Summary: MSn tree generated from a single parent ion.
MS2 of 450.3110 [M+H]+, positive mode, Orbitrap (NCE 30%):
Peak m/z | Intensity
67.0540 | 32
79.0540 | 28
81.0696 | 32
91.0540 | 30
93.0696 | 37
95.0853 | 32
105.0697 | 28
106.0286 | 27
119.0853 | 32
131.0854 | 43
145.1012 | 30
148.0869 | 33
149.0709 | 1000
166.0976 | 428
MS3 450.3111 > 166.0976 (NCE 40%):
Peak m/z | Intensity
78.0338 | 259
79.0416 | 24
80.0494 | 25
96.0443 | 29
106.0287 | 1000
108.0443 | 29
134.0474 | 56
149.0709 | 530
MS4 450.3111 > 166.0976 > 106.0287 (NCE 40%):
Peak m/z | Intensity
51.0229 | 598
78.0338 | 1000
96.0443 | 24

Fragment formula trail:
C28H40N3O2+ -(C20H28O)-> C8H12N3O+ -(C2H8N2)-> C6H4NO+
Molecular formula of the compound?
C28H39N3O2
Output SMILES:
CCC=CCC=CCC=CCC=CCC=CCCCC(=O)NCCNC(=O)c1cccnc1
What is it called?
Nicodicosapent
